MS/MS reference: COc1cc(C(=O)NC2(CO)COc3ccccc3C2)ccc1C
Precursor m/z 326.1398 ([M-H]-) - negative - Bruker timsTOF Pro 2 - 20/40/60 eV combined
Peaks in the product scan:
(326.141; 34)
(308.130; 11)
(296.130; 10)
(255.103; 2)
(190.087; 5)
(174.056; 3)
(164.072; 100)
(161.061; 6)
(133.066; 5)
(131.050; 3)
(106.043; 4)
